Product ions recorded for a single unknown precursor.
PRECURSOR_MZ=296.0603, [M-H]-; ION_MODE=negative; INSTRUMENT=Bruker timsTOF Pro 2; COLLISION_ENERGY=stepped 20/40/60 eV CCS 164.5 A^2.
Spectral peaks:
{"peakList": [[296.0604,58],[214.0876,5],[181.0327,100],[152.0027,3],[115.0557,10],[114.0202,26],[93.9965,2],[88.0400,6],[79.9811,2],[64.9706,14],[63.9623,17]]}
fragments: 181.0327 C9H9O2S-; 115.0557 C9H7-; 114.0202 C4H4NO3-; 64.9706 HO2S-; 63.9623 O2S-
formula: C13H15NO5S
rdbe: 7
groups: carboxylic acid, alcohol, sulfonamide, benzene ring
smiles: O=C(O)C1(O)CN(S(=O)(=O)C2Cc3ccccc3C2)C1
